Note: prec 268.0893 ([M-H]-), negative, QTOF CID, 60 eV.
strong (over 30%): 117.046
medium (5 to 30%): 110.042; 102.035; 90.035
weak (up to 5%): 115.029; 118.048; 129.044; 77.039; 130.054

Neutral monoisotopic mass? 269.0964
The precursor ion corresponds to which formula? C15H11FN3O-
Major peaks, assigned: 117.046 C7H5N2-; 115.029 C7H3N2-; 110.042 C6H5FN-; 102.035 C7H4N-; 90.035 C6H4N-
Formula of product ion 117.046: C7H5N2-
Proposed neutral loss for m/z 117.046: C8H6FNO
Which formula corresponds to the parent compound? C15H12FN3O
Ring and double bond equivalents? 11
Groups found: amide; benzene ring; pyrazole; aryl fluoride
Molecular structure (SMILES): O=C(Cn1ncc2ccccc21)Nc1ccc(F)cc1
